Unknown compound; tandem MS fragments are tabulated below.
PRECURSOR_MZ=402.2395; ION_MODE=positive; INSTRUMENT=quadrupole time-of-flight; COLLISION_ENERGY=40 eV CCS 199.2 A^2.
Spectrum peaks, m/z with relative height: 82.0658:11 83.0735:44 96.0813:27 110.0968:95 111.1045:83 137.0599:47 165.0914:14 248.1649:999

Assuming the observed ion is [M+H]+, M is 402.2395 - 1.0073 = 401.2322 Da.
Accurate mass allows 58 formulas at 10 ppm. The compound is C22H31N3O4 (+1.9 ppm, 9 rings plus double bonds).
Assigned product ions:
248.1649 C15H22NO2+, loss of C7H10N2O2
137.0599 C8H9O2+, loss of C14H23N3O2
111.1045 C7H13N+, loss of C15H19N2O4
110.0968 C7H12N+, loss of C15H20N2O4
83.0735 C5H9N+, loss of C17H23N2O4
Cleaved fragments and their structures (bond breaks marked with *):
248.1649 *C1CCCCN1CCOc1ccccc1OCC
137.0599 *Oc1ccccc1OCC
111.1045 *CCN1CCCCC1*
110.0968 *CCN1CCCCC1*
Structure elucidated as CCOc1ccccc1OCCN1CCCCC1c1nnc(C2CCOCC2)o1; its formula is C22H31N3O4.
